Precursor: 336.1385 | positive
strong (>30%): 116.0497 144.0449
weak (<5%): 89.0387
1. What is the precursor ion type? [M+H]+
2. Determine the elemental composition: C16H21N3O3S
3. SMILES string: CS(=O)(=O)N1CCC(CNC(=O)c2cccc3cc[nH]c23)CC1
4. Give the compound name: N-[(1-methanesulfonylpiperidin-4-yl)methyl]-1H-indole-7-carboxamide
5. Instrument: Bruker timsTOF Pro 2
6. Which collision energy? 40 eV
7. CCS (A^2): 176.8
